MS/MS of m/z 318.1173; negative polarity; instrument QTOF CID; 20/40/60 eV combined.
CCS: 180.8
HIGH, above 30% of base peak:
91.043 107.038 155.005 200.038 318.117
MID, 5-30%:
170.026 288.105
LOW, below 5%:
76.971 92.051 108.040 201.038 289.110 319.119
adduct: [M-H]-
neutral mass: 319.1242
candidate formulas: C7H17ClF3N9 (-0.6 ppm), C17H21NO3S (+1.1 ppm), C11H22N5O2PS (+4.4 ppm), C9H17F4N5O3 (-6.8 ppm); 40 CHNOPSFCl formulas within 10 ppm
formula: C17H21NO3S
smiles: Cc1cccc(C)c1CNc1ccc(S(=O)(=O)CCO)cc1
name: 2-(4-{[(2,6-dimethylphenyl)methyl]amino}benzenesulfonyl)ethan-1-ol
